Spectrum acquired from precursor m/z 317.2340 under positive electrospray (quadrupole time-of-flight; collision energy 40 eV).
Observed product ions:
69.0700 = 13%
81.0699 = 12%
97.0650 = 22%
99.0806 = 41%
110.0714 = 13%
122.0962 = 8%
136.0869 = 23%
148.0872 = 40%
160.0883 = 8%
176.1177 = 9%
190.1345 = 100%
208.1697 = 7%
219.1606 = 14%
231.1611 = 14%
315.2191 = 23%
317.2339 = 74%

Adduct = [M+H]+
Neutral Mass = 316.2263
Precursor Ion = C18H29N4O+
Fragments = 190.1345 C11H16N3+; 148.0872 C8H10N3+; 136.0869 C7H10N3+; 99.0806 C6H11O+; 97.0650 C6H9O+
Formula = C18H28N4O
Rdbe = 7
Groups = tertiary amine, pyrrolidine
Smiles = C1CC(CN2CC(c3nc(C4CC4)n[nH]3)C(C3CC3)C2)CCO1
